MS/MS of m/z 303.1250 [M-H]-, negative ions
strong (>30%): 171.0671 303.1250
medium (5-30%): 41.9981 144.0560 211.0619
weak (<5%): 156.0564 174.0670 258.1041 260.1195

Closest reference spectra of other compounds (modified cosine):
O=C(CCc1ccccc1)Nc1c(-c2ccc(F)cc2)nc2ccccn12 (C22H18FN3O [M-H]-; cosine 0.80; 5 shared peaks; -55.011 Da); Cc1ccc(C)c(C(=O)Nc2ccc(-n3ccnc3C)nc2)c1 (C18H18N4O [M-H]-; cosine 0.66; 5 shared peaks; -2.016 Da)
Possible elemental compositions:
C10H17F5N4O (+0.1 ppm), C18H16N4O (-0.4 ppm), C12H23F3O3S (+0.9 ppm), C11H22F2O7 (-3.6 ppm), C11H13FN10 (+4.6 ppm); 19 CHNOPSFCl formulas within 5 ppm
Elemental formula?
C18H16N4O
Give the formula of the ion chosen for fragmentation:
C18H15N4O-
Elucidated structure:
c1cccc(CCC(=O)Nc2cnc(-c3cccnc3)nc2)c1
Annotated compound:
3-PHENYL-N-[2-(PYRIDIN-3-YL)PYRIMIDIN-5-YL]PROPANAMIDE
MS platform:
Orbitrap ID-X
Collision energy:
NCE 20/45/60 merged
